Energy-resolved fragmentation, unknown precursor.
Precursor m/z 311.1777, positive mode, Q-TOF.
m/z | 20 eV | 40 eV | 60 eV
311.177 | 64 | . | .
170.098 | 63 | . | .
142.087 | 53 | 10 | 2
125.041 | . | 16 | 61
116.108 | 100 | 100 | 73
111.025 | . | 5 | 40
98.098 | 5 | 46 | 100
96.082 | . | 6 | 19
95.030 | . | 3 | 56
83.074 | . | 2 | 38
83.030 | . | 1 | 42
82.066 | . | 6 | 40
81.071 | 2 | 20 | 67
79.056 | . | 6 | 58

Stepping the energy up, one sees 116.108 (C6H14NO+) lose its lead to 98.098 (C6H12N+).
Precursor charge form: [M+H]+
Fragmentation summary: 170.098 C9H13FNO+; 142.087 C7H12NO2+; 125.041 C7H6FO+; 116.108 C6H14NO+; 111.025 C6H4FO+; 98.098 C6H12N+; 96.082 C6H10N+; 95.030 C6H4F+
Predicted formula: C16H23FN2O3
Which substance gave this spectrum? N-[1-(4-fluorophenoxy)propan-2-yl]-2-(hydroxymethyl)-3-methylpyrrolidine-1-carboxamide
What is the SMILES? CC(COc1ccc(F)cc1)NC(=O)N1CCC(C)C1CO
